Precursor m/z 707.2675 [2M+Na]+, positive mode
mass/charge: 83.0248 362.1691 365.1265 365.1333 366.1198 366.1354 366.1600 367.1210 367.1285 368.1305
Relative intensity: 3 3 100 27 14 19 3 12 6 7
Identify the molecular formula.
C19H22N2O2S
Structure, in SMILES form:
CC(C(=O)NC1CCC(=O)N(C)C1c1cccs1)c1ccccc1
MS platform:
Bruker timsTOF Pro 2
Collision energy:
20 eV
